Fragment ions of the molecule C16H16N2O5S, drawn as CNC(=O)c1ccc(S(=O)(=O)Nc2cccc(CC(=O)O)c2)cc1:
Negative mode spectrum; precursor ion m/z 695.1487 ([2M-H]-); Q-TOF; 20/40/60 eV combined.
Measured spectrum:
141.0018 = 17
182.0975 = 11
246.0593 = 12
303.0808 = 98
347.0707 = 100
